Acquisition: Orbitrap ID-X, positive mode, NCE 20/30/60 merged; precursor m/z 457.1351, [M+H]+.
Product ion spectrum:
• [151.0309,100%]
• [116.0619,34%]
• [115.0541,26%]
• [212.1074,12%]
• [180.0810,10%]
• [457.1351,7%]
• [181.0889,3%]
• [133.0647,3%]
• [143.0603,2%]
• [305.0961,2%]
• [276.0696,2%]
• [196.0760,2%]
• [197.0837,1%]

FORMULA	C24H25ClN2O3S
FRAGMENTS	151.0309 C9H8Cl+, 116.0619 C9H8+, 115.0541 C9H7+
CLASS	Benzenoids > Benzene and substituted derivatives > Sulfanilides
SMILES	COc1ccc(S(=O)(=O)Nc2ccccc2CN(C)CC=Cc2ccc(Cl)cc2)cc1
NAME	kn-92
